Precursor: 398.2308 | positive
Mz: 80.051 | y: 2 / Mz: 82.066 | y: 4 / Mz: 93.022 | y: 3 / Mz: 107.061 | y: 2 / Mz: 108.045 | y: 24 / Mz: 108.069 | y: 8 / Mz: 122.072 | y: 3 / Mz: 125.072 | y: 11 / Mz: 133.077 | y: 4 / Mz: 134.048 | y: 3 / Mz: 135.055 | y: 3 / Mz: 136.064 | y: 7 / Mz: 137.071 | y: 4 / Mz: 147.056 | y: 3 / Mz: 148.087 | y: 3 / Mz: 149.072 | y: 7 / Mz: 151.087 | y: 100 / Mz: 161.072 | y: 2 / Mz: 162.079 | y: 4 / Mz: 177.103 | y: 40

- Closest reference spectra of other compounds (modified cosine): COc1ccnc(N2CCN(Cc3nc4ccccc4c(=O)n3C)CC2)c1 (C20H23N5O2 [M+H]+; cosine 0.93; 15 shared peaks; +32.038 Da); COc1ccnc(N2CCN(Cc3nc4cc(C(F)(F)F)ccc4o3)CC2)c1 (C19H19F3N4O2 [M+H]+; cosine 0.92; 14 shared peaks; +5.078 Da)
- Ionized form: [M+H]+
- Composition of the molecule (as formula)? C20H27N7O2
- Parent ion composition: C20H28N7O2+
- Annotate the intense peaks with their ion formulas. 177.103 C10H13N2O+, 151.087 C8H11N2O+, 108.045 C6H6NO+
- Output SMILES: COc1ccnc(N2CCN(CC(=O)N3CCN(c4cnccn4)CC3)CC2)c1
- Which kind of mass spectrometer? Bruker timsTOF Pro 2
- Which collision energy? 60 eV
- Collision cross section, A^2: 195.9
